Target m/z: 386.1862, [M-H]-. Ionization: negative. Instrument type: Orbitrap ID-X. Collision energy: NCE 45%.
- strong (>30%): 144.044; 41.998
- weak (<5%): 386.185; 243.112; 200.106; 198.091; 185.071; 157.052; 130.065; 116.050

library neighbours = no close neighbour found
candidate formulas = C15H31ClFN3O5 (-0.4 ppm), C24H25N3O2 (-3.1 ppm), C22H24F3N3 (+3.2 ppm), C17H25N9S (-4.9 ppm); 37 CHNOPSFCl formulas within 5 ppm
formula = C24H25N3O2
fragments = 198.091 C13H12NO-; 144.044 C9H6NO-; 41.998 CNO-
diagnostic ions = 41.998 = cyanate
class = Isoquinolines and derivatives / Isoquinolones and derivatives
smiles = N(CCc1c[nH]c2ccccc12)C(=O)c1cn(CC(C)C)c(=O)c2ccccc12
